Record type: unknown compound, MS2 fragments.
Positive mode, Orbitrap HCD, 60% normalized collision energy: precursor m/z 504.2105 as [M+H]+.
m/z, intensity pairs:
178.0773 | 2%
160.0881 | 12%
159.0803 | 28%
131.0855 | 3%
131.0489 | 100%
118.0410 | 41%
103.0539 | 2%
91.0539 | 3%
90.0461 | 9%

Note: [M+H]+ assumed; M = 504.2105 - 1.0073 = 503.2032 Da.
5 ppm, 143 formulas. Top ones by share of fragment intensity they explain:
C26H28F3N3O4 +0.1 ppm, 100%
C21H34N3O9P -0.1 ppm, 100%
C24H25N9O4 +0.5 ppm, 100%
Both C26H28F3N3O4 and C24H25N9O4 account for the product ions equally. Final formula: C26H28F3N3O4 (+0.1 ppm, RDBE 13).
Sub-formulas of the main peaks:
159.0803 C11H11O+, loss of C15H18F3N3O3
131.0489 C9H7O+, loss of C17H22F3N3O3
91.0539 C7H7+, loss of C19H22F3N3O4; benzyl/tropylium
The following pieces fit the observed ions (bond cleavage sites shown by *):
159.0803 *C(=O)c1ccc(C(*)CCC)cc1
Pretty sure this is glucagon receptor antagonists-4, C26H28F3N3O4, SMILES c1cc(C(=O)NCCC(=O)O)ccc1C(CCC)Oc1cc(C)c(-n2cc(C(F)(F)F)cn2)c(C)c1.
